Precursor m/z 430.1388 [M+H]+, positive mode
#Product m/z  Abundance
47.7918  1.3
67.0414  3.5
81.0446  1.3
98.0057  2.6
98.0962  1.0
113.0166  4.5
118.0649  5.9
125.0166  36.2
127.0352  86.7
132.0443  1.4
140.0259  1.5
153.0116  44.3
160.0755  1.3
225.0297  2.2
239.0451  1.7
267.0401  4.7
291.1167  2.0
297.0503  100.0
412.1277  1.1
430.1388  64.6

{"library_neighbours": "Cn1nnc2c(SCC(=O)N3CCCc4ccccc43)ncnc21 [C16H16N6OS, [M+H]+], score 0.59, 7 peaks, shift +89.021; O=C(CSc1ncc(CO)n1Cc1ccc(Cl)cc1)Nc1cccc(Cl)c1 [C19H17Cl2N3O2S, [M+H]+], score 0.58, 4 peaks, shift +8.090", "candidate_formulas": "C12H25ClF4N5O3P (-1.0 ppm), C22H21F2N3O2S (-1.7 ppm), C18H33Cl2NO2S2 (-3.4 ppm), C21H29Cl2NO2S (+4.5 ppm); 108 CHNOPSFCl formulas within 5 ppm", "formula": "C22H21F2N3O2S", "fragments": "297.0503 C13H11F2N2O2S+; 153.0116 C6H5N2OS+; 127.0352 C7H5F2+", "smiles": "O=C(CSc1ncc(CO)n1Cc1c(F)cccc1F)N1CCCc2ccccc21", "instrument": "Orbitrap ID-X", "collision_energy": "stepped or merged NCE 20/30/60"}
